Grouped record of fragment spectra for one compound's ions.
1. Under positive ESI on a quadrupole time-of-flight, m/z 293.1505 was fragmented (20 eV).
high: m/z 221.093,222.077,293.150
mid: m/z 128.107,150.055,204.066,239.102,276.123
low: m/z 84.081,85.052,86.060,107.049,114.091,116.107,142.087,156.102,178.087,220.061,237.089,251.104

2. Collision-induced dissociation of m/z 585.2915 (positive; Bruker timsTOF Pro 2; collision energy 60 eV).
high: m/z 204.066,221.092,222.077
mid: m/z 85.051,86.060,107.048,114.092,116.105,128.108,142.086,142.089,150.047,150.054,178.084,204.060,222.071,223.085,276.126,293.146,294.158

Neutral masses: 292.1432 from 293.1505 as [M+H]+; 292.1421 from 585.2915 as [2M+H]+.
Elemental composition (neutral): C15H20N2O4
Major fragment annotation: from the [M+H]+ precursor, 276.123 C15H18NO4+; 222.077 C11H12NO4+; 221.093 C11H13N2O3+; 204.066 C11H10NO3+; 128.107 C7H14NO+
Any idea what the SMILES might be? CC1CCOCCN1C(=O)COc1ccc(C(N)=O)cc1
